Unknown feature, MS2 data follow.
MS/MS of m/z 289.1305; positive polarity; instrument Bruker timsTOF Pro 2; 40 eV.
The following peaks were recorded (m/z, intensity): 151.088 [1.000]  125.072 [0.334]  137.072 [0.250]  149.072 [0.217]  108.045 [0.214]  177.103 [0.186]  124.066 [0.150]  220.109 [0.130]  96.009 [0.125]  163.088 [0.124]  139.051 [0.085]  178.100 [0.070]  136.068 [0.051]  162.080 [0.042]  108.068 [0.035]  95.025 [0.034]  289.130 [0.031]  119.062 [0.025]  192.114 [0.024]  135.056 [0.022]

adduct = [M+H]+
formula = C14H16N4O3
smiles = COc1ccnc(N2CCN(C(=O)c3ccon3)CC2)c1
name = 1-(4-methoxypyridin-2-yl)-4-(1,2-oxazole-3-carbonyl)piperazine
